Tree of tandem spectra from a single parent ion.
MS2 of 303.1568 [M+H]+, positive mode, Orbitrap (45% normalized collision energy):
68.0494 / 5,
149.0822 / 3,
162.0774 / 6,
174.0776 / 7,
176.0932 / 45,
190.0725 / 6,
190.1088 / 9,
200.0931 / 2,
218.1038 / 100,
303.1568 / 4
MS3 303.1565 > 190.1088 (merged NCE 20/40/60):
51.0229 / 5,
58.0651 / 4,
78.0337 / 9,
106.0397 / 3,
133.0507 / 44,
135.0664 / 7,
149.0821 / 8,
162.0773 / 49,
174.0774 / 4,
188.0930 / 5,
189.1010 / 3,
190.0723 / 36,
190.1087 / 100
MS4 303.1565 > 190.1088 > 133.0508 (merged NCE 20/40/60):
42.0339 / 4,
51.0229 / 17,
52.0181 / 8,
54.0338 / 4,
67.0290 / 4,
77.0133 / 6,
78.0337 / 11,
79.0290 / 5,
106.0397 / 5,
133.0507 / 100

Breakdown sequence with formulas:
C14H19N6O2+ -(C5H7NO2)-> C9H12N5+ -(C3H7N)-> C6H5N4+
Question: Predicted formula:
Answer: C14H18N6O2
Question: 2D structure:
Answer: Cn1ncc2c(N3CCOC(C(=O)NC4CC4)C3)ncnc21
